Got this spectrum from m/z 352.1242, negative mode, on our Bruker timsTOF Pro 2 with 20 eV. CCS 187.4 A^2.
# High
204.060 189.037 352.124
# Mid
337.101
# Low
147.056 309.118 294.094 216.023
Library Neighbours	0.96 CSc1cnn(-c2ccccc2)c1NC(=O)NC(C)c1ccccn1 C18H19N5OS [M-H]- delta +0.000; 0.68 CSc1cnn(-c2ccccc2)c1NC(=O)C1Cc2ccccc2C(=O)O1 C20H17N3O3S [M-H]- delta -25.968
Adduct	[M-H]-
Neutral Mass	353.1310
Candidate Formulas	C18H19N5OS (+1.3 ppm), C11H23ClF3N3O4 (-4.1 ppm), C20H20ClN3O (+5.6 ppm), C13H25FN3O3PS (-6.7 ppm); 67 CHNOPSFCl formulas within 10 ppm
Formula	C18H19N5OS
Neutral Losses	CH3 (a methyl radical) to 337.101
Groups	urea, thioether, benzene ring, pyridine, pyrazole
Smiles	CSc1cnn(-c2ccccc2)c1NC(=O)NCc1cccc(C)n1
